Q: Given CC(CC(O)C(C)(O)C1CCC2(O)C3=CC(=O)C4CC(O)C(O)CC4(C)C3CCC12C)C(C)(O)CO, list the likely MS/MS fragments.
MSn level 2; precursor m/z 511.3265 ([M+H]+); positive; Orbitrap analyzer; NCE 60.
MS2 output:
major (>30%): 55.054 [C4H7+], 69.033 [C4H5O+], 79.054 [C6H7+], 81.070 [C6H9+], 83.085 [C6H11+], 85.064 [C5H9O+], 91.054 [C7H7+], 93.070 [C7H9+], 95.085 [C7H11+], 105.070 [C8H9+], 107.085 [C8H11+], 109.101 [C8H13+], 119.085 [C9H11+], 131.085 [C10H11+], 145.101 [C11H13+], 173.096 [C12H13O+]
